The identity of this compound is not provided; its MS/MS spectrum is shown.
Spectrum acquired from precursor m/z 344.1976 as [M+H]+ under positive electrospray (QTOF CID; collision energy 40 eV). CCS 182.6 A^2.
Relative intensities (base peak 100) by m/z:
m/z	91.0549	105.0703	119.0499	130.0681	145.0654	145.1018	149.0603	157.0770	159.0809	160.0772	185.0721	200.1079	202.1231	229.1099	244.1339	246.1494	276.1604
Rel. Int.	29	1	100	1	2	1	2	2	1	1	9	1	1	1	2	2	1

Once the [M+H]+ adduct is accounted for, M = 344.1976 - 1.0073 = 343.1903 Da.
How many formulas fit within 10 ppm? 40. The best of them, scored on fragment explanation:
C19H25N3O3 +2.1 ppm, 99%
C17H22FN7 -5.1 ppm, 97%
C12H22FN9O2 +6.6 ppm, 92%
C15H21N9O +10.0 ppm, 99%
Both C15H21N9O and C19H25N3O3 rationalize the MS/MS pattern to the same extent, and the correct formula is C19H25N3O3 (+2.1 ppm, RDBE 9).
Proposed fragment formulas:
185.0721 C11H9N2O+, loss of C8H17NO2
119.0499 C8H7O+, loss of C11H19N3O2
91.0549 C7H7+, loss of C12H19N3O3; benzyl/tropylium
Fragment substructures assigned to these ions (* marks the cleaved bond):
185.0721 *C(=O)c1cccc(Cn2ccnc2)c1
119.0499 *Cc1cccc(C(*)=O)c1
91.0549 *Cc1cccc(*)c1
Output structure c1(C(=O)N2CC(COC)OC(C)(C)C2)cccc(Cn2ccnc2)c1, formula C19H25N3O3.
